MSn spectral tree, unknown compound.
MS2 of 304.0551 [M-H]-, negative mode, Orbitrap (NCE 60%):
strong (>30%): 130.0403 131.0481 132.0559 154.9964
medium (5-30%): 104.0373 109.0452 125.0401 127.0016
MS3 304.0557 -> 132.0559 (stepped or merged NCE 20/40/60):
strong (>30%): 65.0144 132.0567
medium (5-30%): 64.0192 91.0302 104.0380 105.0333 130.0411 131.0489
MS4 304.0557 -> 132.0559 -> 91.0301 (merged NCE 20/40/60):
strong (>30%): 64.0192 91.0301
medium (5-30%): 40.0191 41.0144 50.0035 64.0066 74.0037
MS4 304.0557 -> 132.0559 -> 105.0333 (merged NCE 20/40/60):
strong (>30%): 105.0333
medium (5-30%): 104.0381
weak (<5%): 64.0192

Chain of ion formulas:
C14H11FN3O2S- -(C7H5FO2S)-> C7H6N3- -(C2H3N)-> C5H3N2-
C14H11FN3O2S- -(C7H5FO2S)-> C7H6N3- -(C2H3)-> C5H3N3-
1. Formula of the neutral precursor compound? C14H12FN3O2S
2. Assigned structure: Cc1cc(F)ccc1S(=O)(=O)Nc1ccn2nccc2c1
